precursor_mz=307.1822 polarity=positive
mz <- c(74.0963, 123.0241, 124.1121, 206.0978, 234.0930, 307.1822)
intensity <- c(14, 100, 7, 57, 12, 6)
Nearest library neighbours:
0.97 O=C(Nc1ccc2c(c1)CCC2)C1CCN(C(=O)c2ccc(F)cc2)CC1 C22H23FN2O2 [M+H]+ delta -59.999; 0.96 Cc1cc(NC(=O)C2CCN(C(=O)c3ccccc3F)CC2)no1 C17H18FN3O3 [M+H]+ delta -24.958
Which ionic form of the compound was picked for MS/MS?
[M+H]+
Chemical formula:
C17H23FN2O2
Which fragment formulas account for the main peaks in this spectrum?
206.0978 C12H13FNO+, 123.0241 C7H4FO+, 74.0963 C4H12N+
Functional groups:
amide; benzene ring; piperidine; aryl fluoride
Candidate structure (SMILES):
C(CC)CNC(=O)C1CCN(C(=O)c2ccccc2F)CC1
Instrument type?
Orbitrap ID-X
Energy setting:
NCE 30
